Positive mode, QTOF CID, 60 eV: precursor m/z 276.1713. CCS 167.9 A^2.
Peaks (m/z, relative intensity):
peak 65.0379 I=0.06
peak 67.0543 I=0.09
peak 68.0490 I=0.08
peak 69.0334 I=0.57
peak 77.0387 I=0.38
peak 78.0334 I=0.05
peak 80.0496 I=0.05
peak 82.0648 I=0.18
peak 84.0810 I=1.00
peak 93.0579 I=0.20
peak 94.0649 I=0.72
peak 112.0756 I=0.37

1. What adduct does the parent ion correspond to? [M+H]+
2. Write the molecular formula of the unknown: C15H21N3O2
3. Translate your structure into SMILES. O=C(C1CC1)N1CCC(c2nc(C3CCC3)no2)CC1
